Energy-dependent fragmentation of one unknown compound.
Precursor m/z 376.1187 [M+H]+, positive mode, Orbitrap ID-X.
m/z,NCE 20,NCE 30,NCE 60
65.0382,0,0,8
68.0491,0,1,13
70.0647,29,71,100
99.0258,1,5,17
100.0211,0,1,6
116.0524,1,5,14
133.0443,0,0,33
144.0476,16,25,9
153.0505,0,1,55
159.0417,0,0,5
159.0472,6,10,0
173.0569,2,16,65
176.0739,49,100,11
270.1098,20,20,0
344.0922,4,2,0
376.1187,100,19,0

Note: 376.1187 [C17H21F3NO3S+] is the top peak at low CE, replaced by 70.0647 [C4H8N+] once the energy is high.
Question: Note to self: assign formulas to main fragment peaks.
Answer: 270.1098 C14H15F3NO+, 176.0739 C7H14NO2S+, 173.0569 C9H8F3+, 153.0505 C9H7F2+, 144.0476 C6H10NOS+, 133.0443 C9H6F+, 116.0524 C5H10NS+, 99.0258 C5H7S+
Question: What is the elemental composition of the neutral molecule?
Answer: C17H20F3NO3S
Question: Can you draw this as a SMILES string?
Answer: COC(=O)CSC1CCN(C(=O)CCc2ccc(C(F)(F)F)cc2)C1
